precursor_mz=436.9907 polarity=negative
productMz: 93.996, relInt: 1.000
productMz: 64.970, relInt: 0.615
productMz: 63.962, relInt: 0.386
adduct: [M+Cl]-
neutral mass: 402.0208
candidate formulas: C11H13ClF2N4O6S (+0.1 ppm), C16H16Cl2N2O4S (+1.3 ppm), C14H12ClF5N2O2S (-3.8 ppm), C12H8F2N6O6S (+4.7 ppm); 135 CHNOPSFCl formulas within 5 ppm
formula: C16H16Cl2N2O4S
smiles: CNS(=O)(=O)c1cc(C(=O)N2CCc3c(Cl)cc(Cl)cc3C2)c(C)o1
instrument: Orbitrap ID-X
collision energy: NCE 60
